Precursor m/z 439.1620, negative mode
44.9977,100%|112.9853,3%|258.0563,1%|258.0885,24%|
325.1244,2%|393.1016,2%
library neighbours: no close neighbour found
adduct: [M+HCOO]-
neutral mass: 394.1641
formula: C21H22N4O4
smiles: COc1cccc(N2CC(C(=O)NCc3cc(-c4ccco4)n(C)n3)CC2=O)c1
instrument: Orbitrap ID-X
collision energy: NCE 20%
